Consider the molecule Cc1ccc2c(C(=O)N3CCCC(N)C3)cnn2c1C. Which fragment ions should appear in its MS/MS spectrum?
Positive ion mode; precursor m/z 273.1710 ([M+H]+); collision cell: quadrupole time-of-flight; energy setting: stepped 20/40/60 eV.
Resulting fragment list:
strong (>30%): 173.072 [C10H9N2O+]
medium (5-30%): 145.076 [C9H9N2+]
weak (<5%): 77.039 91.055 116.051 [C8H6N+] 117.057 118.065 273.171 [C15H21N4O+]
CCS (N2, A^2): 166.1
